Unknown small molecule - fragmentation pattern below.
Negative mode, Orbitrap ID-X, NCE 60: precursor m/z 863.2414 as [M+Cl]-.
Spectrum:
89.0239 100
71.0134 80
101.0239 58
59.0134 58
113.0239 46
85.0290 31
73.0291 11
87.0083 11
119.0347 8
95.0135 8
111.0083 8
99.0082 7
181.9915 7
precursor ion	C30H52ClO26-
formula	C30H52O26
rdbe	5
np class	Carbohydrates > Saccharides
groups	alcohol; glycoside
smiles	OCC1OC(OC2(COC3(COC4(COC5(CO)OC(CO)C(O)C5O)OC(CO)C(O)C4O)OC(CO)C(O)C3O)OC(CO)C(O)C2O)C(O)C(O)C1O
name	1F-Fructofuranosylnystose
